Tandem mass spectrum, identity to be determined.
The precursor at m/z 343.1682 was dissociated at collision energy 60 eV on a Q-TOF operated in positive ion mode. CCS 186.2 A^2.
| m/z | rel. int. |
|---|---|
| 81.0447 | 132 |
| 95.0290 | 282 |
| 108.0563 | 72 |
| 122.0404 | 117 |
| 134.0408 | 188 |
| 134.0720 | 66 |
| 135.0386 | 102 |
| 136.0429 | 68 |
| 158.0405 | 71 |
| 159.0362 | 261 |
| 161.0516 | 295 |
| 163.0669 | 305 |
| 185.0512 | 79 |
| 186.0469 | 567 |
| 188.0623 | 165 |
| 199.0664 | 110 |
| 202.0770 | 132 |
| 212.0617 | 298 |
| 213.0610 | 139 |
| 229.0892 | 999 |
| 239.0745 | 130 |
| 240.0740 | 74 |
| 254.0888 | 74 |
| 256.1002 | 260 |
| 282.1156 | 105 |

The [M+H]+ assignment implies a neutral mass of 343.1682 - 1.0073 = 342.1609 Da.
55 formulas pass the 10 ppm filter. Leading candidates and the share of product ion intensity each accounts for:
C16H26N2O4S -1.2 ppm, 72%
C11H27ClN6O2S +1.3 ppm, 84%
C17H19FN6O +1.4 ppm, 98%
Consensus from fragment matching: C17H19FN6O (+1.4 ppm error, RDBE 11).
The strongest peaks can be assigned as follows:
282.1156 C15H13FN5+, loss of C2H7NO
256.1002 C13H11FN5+, loss of C4H9NO
239.0745 C13H8FN4+, loss of C4H12N2O
95.0290 C6H4F+, loss of C11H16N6O
81.0447 C4H5N2+, loss of C13H15FN4O
Pieces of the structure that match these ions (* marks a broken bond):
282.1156 *CCN(CC*)c1ncnc2c1cnn2-c1ccc(F)cc1
95.0290 *c1ccc(F)cc1
81.0447 *N1CCN(*)CC1
In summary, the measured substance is OCCN1CCN(c2ncnc3c2cnn3-c2ccc(F)cc2)CC1, of composition C17H19FN6O.
